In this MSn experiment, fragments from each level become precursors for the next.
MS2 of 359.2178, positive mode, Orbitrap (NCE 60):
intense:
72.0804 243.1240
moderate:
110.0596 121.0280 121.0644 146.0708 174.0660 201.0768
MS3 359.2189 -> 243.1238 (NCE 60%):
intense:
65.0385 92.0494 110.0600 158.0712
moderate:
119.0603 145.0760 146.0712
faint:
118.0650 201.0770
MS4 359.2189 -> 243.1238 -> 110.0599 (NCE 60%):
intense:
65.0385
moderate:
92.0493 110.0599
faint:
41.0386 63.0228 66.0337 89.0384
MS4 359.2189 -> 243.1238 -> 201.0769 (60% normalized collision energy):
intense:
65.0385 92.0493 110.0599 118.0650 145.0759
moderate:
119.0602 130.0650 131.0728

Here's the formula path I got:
C18H27N6O2+ -(C5H12N2O)-> C13H15N4O+ -(C7H7N3)-> C6H8NO+
C18H27N6O2+ -(C5H12N2O)-> C13H15N4O+ -(C3H6)-> C10H9N4O+
ADDUCT: [M+H]+
FORMULA: C18H26N6O2
SMILES: CCCc1c(NC(=O)NC(CCC)C(N)=O)cnn1-c1cc(C)ccn1
